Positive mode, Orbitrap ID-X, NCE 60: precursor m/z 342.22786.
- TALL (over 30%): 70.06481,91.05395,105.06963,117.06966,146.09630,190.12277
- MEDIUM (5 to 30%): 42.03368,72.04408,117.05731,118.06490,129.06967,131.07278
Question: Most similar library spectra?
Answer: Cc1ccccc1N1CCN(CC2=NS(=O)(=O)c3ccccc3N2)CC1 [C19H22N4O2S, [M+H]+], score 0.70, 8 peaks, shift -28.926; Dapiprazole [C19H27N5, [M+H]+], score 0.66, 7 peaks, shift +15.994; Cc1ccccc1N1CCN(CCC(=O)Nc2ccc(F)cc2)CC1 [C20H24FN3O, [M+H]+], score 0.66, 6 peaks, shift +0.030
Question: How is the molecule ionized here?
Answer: [M+H]+
Question: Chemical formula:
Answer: C19H27N5O
Question: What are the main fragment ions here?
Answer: 190.12277 C12H16NO+, 146.09630 C10H12N+, 70.06481 C4H8N+
Question: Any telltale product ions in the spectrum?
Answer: 91.05395 = benzyl/tropylium
Question: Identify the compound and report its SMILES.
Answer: C(C)(c1nnnn1C1CCCCC1)N1CCOC(c2ccccc2)C1
